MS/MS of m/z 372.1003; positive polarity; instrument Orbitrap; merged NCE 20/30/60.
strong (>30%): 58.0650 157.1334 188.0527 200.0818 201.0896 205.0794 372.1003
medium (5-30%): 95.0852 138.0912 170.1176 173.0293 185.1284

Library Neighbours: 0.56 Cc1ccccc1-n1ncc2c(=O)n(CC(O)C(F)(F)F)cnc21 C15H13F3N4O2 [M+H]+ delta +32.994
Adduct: [M+H]+
Formula: C18H17N3O4S
Precursor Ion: C18H18N3O4S+
Fragments: 200.0818 C11H10N3O+
Class: Benzenesulfonamides
Smiles: COc1ccc(S(=O)(=O)Nc2cccnc2Nc2ccc(O)cc2)cc1
